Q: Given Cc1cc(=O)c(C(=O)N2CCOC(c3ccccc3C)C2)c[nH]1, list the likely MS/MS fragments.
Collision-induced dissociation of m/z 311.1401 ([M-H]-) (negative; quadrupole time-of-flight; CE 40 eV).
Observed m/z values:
LOW ABUNDANCE (below 5%) at m/z 135.032 / 146.097 / 267.114.
LESS ABUNDANT (5-30%) at m/z 107.037 / 177.067 / 195.077.
ABUNDANT (above 30% of base peak) at m/z 108.045 / 152.035.
CCS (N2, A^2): 175.7
